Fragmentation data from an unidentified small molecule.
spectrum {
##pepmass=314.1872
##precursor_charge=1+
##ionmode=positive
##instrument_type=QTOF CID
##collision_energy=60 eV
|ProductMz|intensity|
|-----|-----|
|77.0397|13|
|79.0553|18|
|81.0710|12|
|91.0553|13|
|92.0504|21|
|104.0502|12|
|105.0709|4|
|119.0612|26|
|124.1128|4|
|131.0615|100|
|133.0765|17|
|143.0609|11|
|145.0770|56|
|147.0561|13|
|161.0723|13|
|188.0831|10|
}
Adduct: [M+H]+
Neutral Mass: 313.1790
Precursor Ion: C18H24N3O2+
Fragments: 145.0770 C9H9N2+, 131.0615 C8H7N2+, 119.0612 C7H7N2+, 92.0504 C6H6N+, 79.0553 C6H7+
Diagnostic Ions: 77.0397 = phenyl
Formula: C18H23N3O2
Rdbe: 9
Groups: amide; alcohol; benzene ring; imidazole
Smiles: O=C(Cn1c(CO)nc2ccccc21)NCCC1=CCCCC1
Name: N-[2-(cyclohex-1-en-1-yl)ethyl]-2-[2-(hydroxymethyl)-1H-1,3-benzodiazol-1-yl]acetamide
